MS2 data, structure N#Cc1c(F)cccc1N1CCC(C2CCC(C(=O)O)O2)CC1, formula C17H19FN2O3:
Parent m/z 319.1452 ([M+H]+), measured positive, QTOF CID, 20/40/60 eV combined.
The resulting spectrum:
```
149.052 [100]
319.146 [78]
273.140 [26]
186.072 [14]
147.036 [9]
163.067 [9]
122.040 [7]
200.085 [5]
212.087 [5]
79.055 [5]
175.068 [4]
185.065 [4]
255.129 [4]
124.056 [4]
201.084 [4]
91.054 [4]
```
